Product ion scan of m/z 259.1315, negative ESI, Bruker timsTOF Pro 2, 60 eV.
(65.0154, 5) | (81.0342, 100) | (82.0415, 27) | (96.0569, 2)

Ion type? [M-H]-. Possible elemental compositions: C14H19F3O (-0.1 ppm), C12H16N6O (+0.8 ppm), C11H21ClN4O (-6.2 ppm), C16H20O3 (-9.5 ppm); 14 CHNOPSFCl formulas within 10 ppm. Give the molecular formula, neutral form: C12H16N6O. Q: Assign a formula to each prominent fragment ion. 82.0415 C3H4N3-; 65.0154 C3HN2-. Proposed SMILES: C(C1CC1)n1nccc1NC(=O)Nc1ccn(C)n1. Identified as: 1-[1-(cyclopropylmethyl)-1H-pyrazol-5-yl]-3-(1-methyl-1H-pyrazol-3-yl)urea.
